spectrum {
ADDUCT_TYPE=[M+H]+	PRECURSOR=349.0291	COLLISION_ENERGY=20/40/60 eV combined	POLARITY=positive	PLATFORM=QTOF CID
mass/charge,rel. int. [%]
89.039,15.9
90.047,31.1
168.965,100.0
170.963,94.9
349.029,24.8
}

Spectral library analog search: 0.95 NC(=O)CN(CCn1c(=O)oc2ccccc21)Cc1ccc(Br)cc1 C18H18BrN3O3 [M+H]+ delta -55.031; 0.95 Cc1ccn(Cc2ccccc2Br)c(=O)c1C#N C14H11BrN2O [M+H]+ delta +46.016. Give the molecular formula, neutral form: C14H13BrN4O2. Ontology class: Organoheterocyclic compounds / Imidazopyrimidines. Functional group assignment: benzene ring, imidazole, pyrimidine, aryl bromide. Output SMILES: Cn1c(=O)c2c(ncn2Cc2ccccc2Br)n(C)c1=O.
